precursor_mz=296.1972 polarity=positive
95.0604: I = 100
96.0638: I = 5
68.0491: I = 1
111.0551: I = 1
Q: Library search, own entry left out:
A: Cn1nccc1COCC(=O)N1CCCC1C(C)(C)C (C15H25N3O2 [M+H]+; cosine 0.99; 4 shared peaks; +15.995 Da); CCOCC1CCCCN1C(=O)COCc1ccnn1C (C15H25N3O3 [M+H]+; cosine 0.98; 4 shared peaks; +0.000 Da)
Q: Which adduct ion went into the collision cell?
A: [M+H]+
Q: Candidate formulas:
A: C15H25N3O3 (+1.1 ppm), C13H27F2N3S (+1.9 ppm), C10H26ClN7O (+4.0 ppm), C15H25F4N (-8.1 ppm); 13 CHNOPSFCl formulas within 10 ppm
Q: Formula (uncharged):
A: C15H25N3O3
Q: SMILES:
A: CC(C)CC1COCCN1C(=O)COCc1ccnn1C
Q: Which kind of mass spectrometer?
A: Bruker timsTOF Pro 2
Q: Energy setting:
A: 40 eV
Q: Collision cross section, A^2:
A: 175.2
